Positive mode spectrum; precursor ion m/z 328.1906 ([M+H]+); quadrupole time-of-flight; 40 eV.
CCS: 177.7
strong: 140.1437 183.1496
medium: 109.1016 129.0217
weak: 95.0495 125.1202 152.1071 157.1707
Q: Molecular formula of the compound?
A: C15H26ClN5O
Q: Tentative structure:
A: CN1CCCC(C)(C)C1CNC(=O)NCc1nn(C)cc1Cl
Q: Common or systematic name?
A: 3-[(4-chloro-1-methyl-1H-pyrazol-3-yl)methyl]-1-[(1,3,3-trimethylpiperidin-2-yl)methyl]urea
